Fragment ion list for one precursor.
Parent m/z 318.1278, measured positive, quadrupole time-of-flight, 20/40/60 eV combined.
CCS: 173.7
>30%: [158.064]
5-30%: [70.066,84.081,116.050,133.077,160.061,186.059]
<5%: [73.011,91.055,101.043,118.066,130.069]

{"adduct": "[M+H]+", "formula": "C16H19N3O2S", "rdbe": "9", "smiles": "C=CCNC(=O)C(C)SCc1nc(-c2ccccc2C)no1"}
